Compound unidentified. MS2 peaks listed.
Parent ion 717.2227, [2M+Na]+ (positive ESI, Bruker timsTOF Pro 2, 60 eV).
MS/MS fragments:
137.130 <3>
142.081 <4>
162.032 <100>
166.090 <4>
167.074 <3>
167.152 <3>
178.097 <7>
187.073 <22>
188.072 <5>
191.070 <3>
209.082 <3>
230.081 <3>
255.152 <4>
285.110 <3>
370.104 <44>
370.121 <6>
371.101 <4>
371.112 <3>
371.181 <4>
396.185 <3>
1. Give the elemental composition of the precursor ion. C36H36F2N2NaO10+
2. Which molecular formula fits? C18H18FNO5
3. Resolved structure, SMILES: COc1ccc(C(CC(=O)O)NC(=O)c2cccc(F)c2)cc1OC
